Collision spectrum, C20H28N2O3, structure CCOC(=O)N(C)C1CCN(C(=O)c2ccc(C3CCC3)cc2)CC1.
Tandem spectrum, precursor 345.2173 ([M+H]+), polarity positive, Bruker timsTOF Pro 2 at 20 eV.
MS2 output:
# large (above 30% of base peak)
159.0812 [C11H11O+],345.2175 [C20H29N2O3+]
# medium (5-30%)
242.1544 [C16H20NO+]
# small (below 5%)
131.0497 [C9H7O+]
Collision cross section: 192.8
